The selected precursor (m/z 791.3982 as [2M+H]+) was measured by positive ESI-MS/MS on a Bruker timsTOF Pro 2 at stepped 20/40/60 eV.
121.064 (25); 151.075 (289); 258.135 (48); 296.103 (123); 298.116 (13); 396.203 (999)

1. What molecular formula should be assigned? C21H25N5O3
2. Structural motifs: amide; methoxy; secondary amine; benzene ring; pyridine; pyrazole
3. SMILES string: COc1cc(OC)ccc1Cn1ncc2cc(C(=O)N3CCCNCC3)cnc21
